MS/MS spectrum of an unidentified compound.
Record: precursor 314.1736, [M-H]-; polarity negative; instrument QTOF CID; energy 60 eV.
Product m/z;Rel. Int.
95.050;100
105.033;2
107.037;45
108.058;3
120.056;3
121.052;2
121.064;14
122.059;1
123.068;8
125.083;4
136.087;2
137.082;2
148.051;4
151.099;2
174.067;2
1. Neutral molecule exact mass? 315.1808
2. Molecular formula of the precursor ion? C15H20N7O-
3. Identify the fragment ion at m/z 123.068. C5H7N4-
4. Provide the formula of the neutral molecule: C15H21N7O
5. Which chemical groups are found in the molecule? amide, tertiary amine, aniline nitrogen, pyridine
6. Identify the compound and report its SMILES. Cc1nnc2n1CC(C(=O)Nc1ccc(N(C)C)nc1)N(C)C2
